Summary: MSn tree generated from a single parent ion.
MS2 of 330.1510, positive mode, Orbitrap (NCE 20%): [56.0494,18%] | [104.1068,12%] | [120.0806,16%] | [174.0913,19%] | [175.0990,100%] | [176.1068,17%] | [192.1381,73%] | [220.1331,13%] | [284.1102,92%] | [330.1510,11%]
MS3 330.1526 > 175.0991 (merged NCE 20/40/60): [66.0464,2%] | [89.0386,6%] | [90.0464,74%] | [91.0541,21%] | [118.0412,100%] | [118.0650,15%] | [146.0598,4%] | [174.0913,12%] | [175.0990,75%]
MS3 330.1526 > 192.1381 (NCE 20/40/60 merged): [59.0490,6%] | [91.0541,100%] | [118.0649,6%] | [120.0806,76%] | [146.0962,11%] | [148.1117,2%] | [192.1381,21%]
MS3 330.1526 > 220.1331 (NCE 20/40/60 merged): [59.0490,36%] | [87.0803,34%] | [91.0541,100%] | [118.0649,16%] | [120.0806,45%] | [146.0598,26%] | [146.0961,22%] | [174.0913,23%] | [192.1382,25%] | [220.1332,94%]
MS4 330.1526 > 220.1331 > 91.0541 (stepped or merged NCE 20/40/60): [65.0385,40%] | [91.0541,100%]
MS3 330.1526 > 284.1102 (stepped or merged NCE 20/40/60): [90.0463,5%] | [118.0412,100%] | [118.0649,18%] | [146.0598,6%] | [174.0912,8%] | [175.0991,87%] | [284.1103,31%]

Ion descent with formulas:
C19H24NO2S+ -(C8H11OS)-> C11H13NO+
C19H24NO2S+ -(C7H6OS)-> C12H18NO+
C19H24NO2S+ -(C6H6S)-> C13H18NO2+ -(C6H11NO2)-> C7H7+
C19H24NO2S+ -(C2H6O)-> C17H18NOS+
ADDUCT: [M+H]+
FORMULA: C19H23NO2S
SMILES: CCOCCCNC(=O)C(Sc1ccccc1)c1ccccc1
NAME: N-(3-ethoxypropyl)-2-phenyl-2-(phenylsulfanyl)acetamide
